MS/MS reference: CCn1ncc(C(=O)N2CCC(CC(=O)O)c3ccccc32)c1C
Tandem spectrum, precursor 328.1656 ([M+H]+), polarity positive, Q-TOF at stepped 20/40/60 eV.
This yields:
[
109.0398(53) (C5H5N2O+),
130.0652(10) (C9H8N+),
132.0808(10) (C9H10N+),
137.0713(100) (C7H9N2O+),
144.0809(12) (C10H10N+),
146.0606(4) (C9H8NO+),
148.0395(5),
154.0650(4) (C11H8N+),
158.0602(4) (C10H8NO+),
172.0761(10) (C11H10NO+),
218.0818(8) (C12H12NO3+),
328.1663(44) (C18H22N3O3+)
]
